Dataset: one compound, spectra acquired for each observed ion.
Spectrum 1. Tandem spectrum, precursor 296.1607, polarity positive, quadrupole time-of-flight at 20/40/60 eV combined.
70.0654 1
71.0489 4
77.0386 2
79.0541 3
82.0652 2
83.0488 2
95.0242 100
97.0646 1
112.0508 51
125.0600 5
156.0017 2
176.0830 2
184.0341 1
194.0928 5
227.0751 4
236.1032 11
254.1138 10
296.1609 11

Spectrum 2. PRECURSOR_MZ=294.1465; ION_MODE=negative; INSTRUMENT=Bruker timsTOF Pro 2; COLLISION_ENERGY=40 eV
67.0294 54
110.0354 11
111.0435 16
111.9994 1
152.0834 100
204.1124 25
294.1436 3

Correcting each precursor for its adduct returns 295.1534 from 296.1607 as [M+H]+; 295.1538 from 294.1465 as [M-H]-.
What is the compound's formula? C14H21N3O4
Major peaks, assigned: from the [M+H]+ precursor, 254.1138 C11H16N3O4+; 236.1032 C11H14N3O3+; 125.0600 C7H9O2+; 112.0508 C4H6N3O+; 95.0242 C4H3N2O+
Putative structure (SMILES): CC(C)n1nccc1C(=O)NC1(CC(=O)O)CCOCC1
Library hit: 2-{4-[1-(propan-2-yl)-1H-pyrazole-5-amido]oxan-4-yl}acetic acid
